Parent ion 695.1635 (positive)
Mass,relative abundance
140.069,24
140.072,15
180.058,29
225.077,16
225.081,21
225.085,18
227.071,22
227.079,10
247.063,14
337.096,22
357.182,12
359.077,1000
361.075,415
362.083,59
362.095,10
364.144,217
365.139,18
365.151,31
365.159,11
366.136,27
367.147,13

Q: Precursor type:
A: [2M+Na]+
Q: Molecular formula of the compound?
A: C16H17ClN2O4
Q: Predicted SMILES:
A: C1(C(=O)NC2CCCN(c3ccccc3Cl)C2=O)CC1C(=O)O
Q: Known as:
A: 2-{[1-(2-chlorophenyl)-2-oxopiperidin-3-yl]carbamoyl}cyclopropane-1-carboxylic acid
Q: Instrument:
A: Bruker timsTOF Pro 2
Q: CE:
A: stepped 20/40/60 eV
Q: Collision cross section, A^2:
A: 247.9
